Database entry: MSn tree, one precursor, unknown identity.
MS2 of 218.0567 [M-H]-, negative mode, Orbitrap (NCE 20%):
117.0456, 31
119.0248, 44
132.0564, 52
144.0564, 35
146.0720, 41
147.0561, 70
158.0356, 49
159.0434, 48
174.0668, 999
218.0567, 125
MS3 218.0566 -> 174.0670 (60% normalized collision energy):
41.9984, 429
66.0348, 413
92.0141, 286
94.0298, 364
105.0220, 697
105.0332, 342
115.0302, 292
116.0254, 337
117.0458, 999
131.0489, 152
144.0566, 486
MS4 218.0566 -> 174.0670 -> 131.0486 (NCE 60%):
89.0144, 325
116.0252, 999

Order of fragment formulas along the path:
C10H8N3O3- -(CO2)-> C9H8N3O- -(C2H3O)-> C7H5N3-
1. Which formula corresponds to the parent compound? C10H9N3O3
2. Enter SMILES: Cn1cc(-n2cc(C(=O)O)ccc2=O)cn1
